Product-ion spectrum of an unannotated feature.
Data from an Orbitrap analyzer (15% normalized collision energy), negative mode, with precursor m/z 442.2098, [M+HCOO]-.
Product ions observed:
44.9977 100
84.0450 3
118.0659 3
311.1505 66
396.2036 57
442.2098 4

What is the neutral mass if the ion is [M+HCOO]-? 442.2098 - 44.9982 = 397.2116 Da.
There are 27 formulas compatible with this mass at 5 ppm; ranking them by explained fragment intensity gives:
C21H27N5O3 +0.5 ppm, 100%
C21H35NO2S2 +1.7 ppm, 100%
C16H28ClN9O +2.7 ppm, 100%
C20H31NO7 +3.9 ppm, 100%
Candidates C21H27N5O3 and C20H31NO7 explain the spectrum equally; C21H27N5O3 is correct (+0.5 ppm, RDBE 11).
Major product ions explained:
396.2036 C21H26N5O3-, loss of formic acid from the adduct (CH2O2)
311.1505 C17H19N4O2-, loss of C5H9NO3
This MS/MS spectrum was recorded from O=C(Nc1cnn(CC2CCCO2)c1)NC(CN1CCCC1=O)c1ccccc1, which has the formula C21H27N5O3.
